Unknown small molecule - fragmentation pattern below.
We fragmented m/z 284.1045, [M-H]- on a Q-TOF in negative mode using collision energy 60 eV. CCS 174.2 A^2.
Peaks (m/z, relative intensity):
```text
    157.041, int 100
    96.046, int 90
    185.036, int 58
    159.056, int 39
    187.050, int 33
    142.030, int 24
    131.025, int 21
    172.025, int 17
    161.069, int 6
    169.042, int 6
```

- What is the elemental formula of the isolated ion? C15H14N3O3-
- For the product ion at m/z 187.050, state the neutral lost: C5H7NO
- Which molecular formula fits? C15H15N3O3
- Output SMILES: c1c(NC(=O)c2oc(C)nc2C)ccc2c1CCC(=O)N2
